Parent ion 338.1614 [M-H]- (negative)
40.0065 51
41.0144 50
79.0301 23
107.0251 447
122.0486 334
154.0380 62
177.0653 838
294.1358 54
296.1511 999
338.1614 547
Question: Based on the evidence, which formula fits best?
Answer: C18H21N5O2
Question: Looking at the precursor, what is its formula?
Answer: C18H20N5O2-
Question: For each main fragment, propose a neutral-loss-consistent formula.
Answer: 296.1511 C16H18N5O-, 294.1358 C16H16N5O-, 177.0653 C7H7N5O-
Question: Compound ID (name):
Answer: N-{5,6-DIMETHYL-7-OXO-4H,7H-[1,2,4]TRIAZOLO[1,5-A]PYRIMIDIN-2-YL}-N-[(4-ETHYLPHENYL)METHYL]ACETAMIDE
Question: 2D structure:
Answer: CCc1ccc(CN(C(C)=O)c2nc3nc(C)c(C)c(=O)n3[nH]2)cc1
Question: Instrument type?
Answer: Orbitrap ID-X, MSn scans merged into one pseudo-MS2
Question: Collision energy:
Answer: NCE 20/40/45/60 merged
